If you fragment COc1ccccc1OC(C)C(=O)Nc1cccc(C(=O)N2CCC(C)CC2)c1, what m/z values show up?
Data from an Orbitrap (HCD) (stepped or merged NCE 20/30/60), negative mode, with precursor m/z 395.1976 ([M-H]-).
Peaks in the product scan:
108.0210 (100, C6H4O2-), 123.0445 (55, C7H7O2-), 210.0916 (8, C14H12NO-), 218.1180 (21), 308.1522 (12, C19H20N2O2-), 323.1764 (70, C20H23N2O2-), 395.1987 (52)
